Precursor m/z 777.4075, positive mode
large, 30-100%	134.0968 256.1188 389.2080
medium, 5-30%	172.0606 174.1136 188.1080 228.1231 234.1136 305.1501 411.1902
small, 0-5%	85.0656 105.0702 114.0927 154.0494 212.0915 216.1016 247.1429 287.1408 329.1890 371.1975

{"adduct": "[2M+H]+", "neutral_mass": "388.1998", "formula": "C21H28N2O5", "fragments": "389.2080 C21H29N2O5+, 256.1188 C12H18NO5+, 134.0968 C9H12N+", "smiles": "Cc1cccc(N2CC(C(=O)N(CCC(=O)O)C3CCOCC3)CC2=O)c1C", "instrument": "Bruker timsTOF Pro 2", "collision_energy": "60 eV", "ccs": "276.6"}
